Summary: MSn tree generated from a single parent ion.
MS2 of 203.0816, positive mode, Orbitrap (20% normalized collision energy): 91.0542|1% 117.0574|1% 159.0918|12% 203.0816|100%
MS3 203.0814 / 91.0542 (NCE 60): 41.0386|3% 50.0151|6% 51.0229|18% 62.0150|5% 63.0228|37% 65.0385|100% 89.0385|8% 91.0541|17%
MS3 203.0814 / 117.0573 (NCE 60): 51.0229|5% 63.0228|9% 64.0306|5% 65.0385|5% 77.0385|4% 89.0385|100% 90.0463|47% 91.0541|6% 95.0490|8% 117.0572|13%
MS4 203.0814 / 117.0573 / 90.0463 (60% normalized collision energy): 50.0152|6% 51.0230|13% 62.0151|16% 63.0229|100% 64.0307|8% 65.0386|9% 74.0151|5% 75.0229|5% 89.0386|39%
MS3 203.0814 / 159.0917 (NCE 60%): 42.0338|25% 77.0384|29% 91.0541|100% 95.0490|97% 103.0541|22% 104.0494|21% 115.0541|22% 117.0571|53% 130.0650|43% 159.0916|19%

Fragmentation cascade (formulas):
C11H11N2O2+, minus CO2 gives C10H11N2+
adduct	[M+H]+
formula	C11H10N2O2
name	4-(4-methyl-1H-pyrazol-1-yl)benzoic acid
smiles	Cc1cnn(-c2ccc(C(=O)O)cc2)c1
